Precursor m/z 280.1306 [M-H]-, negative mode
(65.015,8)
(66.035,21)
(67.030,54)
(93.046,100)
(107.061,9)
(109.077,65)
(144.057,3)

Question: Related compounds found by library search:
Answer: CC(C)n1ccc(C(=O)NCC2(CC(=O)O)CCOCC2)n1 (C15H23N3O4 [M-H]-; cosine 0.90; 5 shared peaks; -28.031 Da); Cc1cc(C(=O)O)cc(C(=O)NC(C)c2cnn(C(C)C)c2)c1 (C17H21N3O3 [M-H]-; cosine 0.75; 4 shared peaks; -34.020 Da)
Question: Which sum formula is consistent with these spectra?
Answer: C13H19N3O4
Question: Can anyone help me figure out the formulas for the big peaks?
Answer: 109.077 C6H9N2-; 107.061 C6H7N2-; 93.046 C5H5N2-; 67.030 C3H3N2-; 66.035 C4H4N-
Question: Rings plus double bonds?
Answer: 6
Question: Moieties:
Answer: carboxylic acid, amide, morpholine, pyrazole
Question: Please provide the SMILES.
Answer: C1COC(CC(=O)O)CN1C(=O)c1ccn(C(C)C)n1
Question: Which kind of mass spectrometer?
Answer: Bruker timsTOF Pro 2
Question: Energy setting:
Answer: 60 eV
Question: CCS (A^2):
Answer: 167.1
